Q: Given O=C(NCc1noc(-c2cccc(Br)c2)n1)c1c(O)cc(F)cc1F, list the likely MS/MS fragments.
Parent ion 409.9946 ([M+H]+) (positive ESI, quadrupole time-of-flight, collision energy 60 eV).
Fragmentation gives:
(101.020) 0.23 [C5H3F2+]
(129.016) 0.05 [C6H3F2O+]
(154.949) 0.04 [C6H4Br+]
(157.010) 1.00 [C7H3F2O2+]
(182.944) 0.06
CCS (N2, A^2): 183.1
